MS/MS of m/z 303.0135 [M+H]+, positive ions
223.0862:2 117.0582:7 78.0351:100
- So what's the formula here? C14H11BrN2O
- Product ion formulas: 117.0582 C8H7N+, 78.0351 C5H4N+
- Proposed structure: O=C(c1ccccn1)N1CCc2ccc(Br)cc21
- Give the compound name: 6-bromo-1-(pyridine-2-carbonyl)-2,3-dihydro-1H-indole
- MS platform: Bruker timsTOF Pro 2
- Which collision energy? 60 eV
- CCS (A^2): 160.0
